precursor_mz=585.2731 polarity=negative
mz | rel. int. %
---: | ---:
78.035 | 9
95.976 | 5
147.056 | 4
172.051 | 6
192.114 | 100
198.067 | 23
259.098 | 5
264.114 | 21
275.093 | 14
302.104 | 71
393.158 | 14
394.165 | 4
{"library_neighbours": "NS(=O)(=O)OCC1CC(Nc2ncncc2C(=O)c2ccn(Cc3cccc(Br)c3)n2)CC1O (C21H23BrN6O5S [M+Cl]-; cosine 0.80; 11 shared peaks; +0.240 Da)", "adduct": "[M-H]-", "neutral_mass": "586.2805", "candidate_formulas": "C34H34N8O2 (-0.2 ppm), C27H49Cl2F5OS (+0.4 ppm), C31H40F2N4O3S (+2.5 ppm), C34H36F6N2 (+3.6 ppm); 226 CHNOPSFCl formulas within 5 ppm", "formula": "C34H34N8O2", "class": "Benzenoids > Benzene and substituted derivatives > Anilides", "smiles": "Cc1ccc(NC(=O)c2ccc(CN(CCN(C)C)C(=O)c3cccnc3)cc2)cc1Nc1nccc(-c2cccnc2)n1", "name": "PDGFRalpha kinase inhibitor 1", "instrument": "Orbitrap ID-X", "collision_energy": "NCE 60"}
